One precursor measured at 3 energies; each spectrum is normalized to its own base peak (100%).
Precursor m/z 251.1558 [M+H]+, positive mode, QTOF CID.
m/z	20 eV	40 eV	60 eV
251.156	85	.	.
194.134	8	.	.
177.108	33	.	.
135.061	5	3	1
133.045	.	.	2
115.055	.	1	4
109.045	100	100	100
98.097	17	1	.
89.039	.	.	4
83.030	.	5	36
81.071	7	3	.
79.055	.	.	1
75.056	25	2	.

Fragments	177.108 C12H14F+; 109.045 C7H6F+; 98.097 C6H12N+; 75.056 C2H7N2O+
Formula	C14H19FN2O
Name	1-{[1-(4-fluorophenyl)cyclopentyl]methyl}-3-methylurea
Smiles	CNC(=O)NCC1(c2ccc(F)cc2)CCCC1
